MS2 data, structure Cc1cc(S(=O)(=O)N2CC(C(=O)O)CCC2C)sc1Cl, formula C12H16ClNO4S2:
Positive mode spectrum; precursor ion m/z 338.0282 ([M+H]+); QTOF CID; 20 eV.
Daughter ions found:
intense [over 30%] | 240.0615 / 292.0236 / 320.0187
moderate [5 to 30%] | 194.9345 / 223.9608 / 237.9776 / 338.0285
faint [up to 5%] | 126.0921 / 178.0540 / 188.0387 / 206.0492 / 228.0618
CCS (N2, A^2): 166.6
